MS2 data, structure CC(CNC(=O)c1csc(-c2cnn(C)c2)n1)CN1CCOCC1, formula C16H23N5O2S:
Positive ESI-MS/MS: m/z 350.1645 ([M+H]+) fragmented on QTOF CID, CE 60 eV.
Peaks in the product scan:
moz:100.0759 | rel:3
moz:108.0559 | rel:7
moz:120.0560 | rel:51
moz:123.0017 | rel:3
moz:132.0562 | rel:2
moz:137.0173 | rel:3
moz:150.0124 | rel:3
moz:164.0282 | rel:32
moz:191.0394 | rel:19
moz:192.0236 | rel:100
moz:210.0340 | rel:3
CCS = 187.3
